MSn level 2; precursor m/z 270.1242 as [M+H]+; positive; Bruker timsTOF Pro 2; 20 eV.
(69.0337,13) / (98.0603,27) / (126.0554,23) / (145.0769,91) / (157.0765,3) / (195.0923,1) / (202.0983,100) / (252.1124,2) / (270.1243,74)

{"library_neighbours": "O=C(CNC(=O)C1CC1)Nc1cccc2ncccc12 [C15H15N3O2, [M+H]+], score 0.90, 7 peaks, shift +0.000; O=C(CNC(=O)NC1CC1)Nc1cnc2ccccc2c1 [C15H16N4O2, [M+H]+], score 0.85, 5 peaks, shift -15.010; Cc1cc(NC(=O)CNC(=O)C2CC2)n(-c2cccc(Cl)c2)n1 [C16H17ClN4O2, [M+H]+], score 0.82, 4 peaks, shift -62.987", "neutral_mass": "269.1164", "formula": "C15H15N3O2", "precursor_ion": "C15H16N3O2+", "fragments": "202.0983 C11H12N3O+, 145.0769 C9H9N2+, 98.0603 C5H8NO+", "smiles": "O=C(CNC(=O)C1CC1)Nc1cnc2ccccc2c1"}
